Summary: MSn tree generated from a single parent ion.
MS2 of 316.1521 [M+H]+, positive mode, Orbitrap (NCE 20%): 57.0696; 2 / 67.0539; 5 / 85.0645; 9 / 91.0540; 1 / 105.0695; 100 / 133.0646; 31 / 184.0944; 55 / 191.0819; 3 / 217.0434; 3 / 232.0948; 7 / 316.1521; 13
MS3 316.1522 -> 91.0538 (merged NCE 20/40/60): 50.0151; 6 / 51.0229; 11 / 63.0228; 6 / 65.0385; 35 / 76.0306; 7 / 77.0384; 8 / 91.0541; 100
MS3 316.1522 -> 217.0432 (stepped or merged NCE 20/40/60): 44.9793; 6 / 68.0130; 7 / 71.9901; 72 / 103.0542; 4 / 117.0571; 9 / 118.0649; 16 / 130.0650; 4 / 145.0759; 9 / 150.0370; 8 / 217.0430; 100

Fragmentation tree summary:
C16H21F3NO2+ -(C9H14F3NO2)-> C7H7+
So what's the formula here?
C16H20F3NO2
Top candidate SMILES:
O=C(CCc1ccccc1)N(CC(F)(F)F)C1CCOCC1
